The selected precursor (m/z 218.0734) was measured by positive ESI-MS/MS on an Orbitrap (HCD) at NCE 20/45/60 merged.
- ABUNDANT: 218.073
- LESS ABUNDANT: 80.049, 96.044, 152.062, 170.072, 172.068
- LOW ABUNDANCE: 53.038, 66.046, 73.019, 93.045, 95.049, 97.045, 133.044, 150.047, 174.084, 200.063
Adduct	[M+H]+
Neutral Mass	217.0663
Precursor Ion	C8H10F2N3O2+
Fragments	200.063 C8H8F2N3O+; 172.068 C7H8F2N3+; 170.072 C7H9FN3O+; 152.062 C7H7FN3+; 133.044 C4H5F2N3+; 93.045 C5H5N2+; 53.038 C4H5+
Neutral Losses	H2O (water) to 200.063, CH2O2 (formic acid (or H2O + CO)) to 172.068
Formula	C8H9F2N3O2
Rdbe	5
Groups	carboxylic acid
Smiles	O=C(O)C1CCc2nnc(C(F)F)n2C1
Name	3-(difluoromethyl)-5H,6H,7H,8H-[1,2,4]triazolo[4,3-a]pyridine-6-carboxylic acid
